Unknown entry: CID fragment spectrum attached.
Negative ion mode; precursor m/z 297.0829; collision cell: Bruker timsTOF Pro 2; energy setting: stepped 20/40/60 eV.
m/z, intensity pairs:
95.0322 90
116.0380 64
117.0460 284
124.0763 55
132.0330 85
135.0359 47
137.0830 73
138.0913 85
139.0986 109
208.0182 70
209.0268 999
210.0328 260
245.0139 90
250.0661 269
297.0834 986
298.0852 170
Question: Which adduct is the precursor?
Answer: [M-H]-
Question: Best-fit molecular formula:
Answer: C12H15FN4O2S
Question: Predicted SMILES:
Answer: CC(C)c1nc(NS(=O)(=O)c2ccccc2F)n(C)n1
